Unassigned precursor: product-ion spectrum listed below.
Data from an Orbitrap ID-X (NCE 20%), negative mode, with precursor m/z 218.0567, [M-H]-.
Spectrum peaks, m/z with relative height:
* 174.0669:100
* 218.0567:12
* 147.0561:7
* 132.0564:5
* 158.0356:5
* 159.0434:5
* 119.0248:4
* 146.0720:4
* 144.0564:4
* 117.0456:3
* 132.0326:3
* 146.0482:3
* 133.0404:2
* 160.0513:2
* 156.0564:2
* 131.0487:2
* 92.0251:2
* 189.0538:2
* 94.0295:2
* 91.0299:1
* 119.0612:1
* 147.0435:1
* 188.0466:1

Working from [M-H]-: M = 218.0567 + 1.0073 = 219.0640 Da.
5 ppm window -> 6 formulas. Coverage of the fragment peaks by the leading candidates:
C8H11F2N3S -0.9 ppm, 12%
C10H9N3O3 -1.9 ppm, 99%
C5H10ClN7O +2.0 ppm, 4%
C5H9F4N3O2 +4.0 ppm, 11%
Assigning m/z 174.0669 as C9H8N3O- works for C10H9N3O3; the same peak has no subformula in C8H11F2N3S.
Taking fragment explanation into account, C10H9N3O3 ranks highest (-1.9 ppm; RDBE 8).
Going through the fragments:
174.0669 C9H8N3O-, loss of carbon dioxide (CO2)
159.0434 C8H5N3O-, loss of C2H3O2
158.0356 C8H4N3O-, loss of C2H4O2
146.0720 C8H8N3-, loss of C2O3
144.0564 C8H6N3-, loss of C2H2O3
132.0564 C7H6N3-, loss of C3H2O3
Portions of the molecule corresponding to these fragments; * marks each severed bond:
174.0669 *c1ccc(=O)n(-c2cnn(C)c2)c1
159.0434 *c1ccc(=O)n(-c2cnn(*)c2)c1
158.0356 *c1ccc(=O)n(-c2cnn(*)c2)c1
ID: Cn1cc(-n2cc(C(=O)O)ccc2=O)cn1  FORMULA: C10H9N3O3
